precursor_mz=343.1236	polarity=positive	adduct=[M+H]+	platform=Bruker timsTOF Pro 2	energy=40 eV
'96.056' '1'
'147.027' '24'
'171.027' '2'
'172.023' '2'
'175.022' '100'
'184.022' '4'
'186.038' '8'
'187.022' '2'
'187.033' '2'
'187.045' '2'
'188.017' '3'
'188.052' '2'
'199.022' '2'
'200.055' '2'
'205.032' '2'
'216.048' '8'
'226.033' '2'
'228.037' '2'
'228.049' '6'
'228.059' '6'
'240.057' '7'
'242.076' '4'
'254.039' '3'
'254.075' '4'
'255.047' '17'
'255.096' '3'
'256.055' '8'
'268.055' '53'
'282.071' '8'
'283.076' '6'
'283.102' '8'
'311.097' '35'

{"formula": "C17H18N4O2S", "smiles": "COCc1c(C(=O)N2CCn3c(C)nnc3C2)sc2ccccc12"}
